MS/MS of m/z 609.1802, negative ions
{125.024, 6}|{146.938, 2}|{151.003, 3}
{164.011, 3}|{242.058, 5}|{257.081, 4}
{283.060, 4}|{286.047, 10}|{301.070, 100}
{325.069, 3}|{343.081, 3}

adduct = [M-H]-
neutral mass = 610.1898
formula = C28H34O15
rdbe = 12
class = Flavonoids / Flavonoid glycosides
np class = Shikimates and Phenylpropanoids; Flavonoids
smiles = COc1ccc(C2CC(=O)c3c(O)cc(OC4OC(CO)C(O)C(O)C4OC4OC(C)C(O)C(O)C4O)cc3O2)cc1O
name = Neohesperidin
instrument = Orbitrap ID-X
collision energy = NCE 45%
